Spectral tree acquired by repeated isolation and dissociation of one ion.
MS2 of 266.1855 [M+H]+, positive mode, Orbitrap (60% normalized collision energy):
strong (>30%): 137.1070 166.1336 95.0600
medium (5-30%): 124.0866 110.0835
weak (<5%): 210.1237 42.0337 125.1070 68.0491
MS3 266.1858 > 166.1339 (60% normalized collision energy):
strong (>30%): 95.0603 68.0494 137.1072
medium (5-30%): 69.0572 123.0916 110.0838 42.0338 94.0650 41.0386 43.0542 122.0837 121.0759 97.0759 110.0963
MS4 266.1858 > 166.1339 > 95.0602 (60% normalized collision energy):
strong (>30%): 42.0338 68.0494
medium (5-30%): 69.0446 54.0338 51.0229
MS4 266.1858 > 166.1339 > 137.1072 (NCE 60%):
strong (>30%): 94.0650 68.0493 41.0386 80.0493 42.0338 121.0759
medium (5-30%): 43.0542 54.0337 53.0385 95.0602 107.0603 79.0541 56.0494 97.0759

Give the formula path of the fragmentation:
C14H24N3O2+ -(C5H8O2)-> C9H16N3+ -(C4H9N)-> C5H7N2+
C14H24N3O2+ -(C5H8O2)-> C9H16N3+ -(CH3N)-> C8H13N2+
Question: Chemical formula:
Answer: C14H23N3O2
Question: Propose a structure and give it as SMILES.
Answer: C1Cc2[nH]nc(C(C)C)c2CN1C(=O)OC(C)(C)C
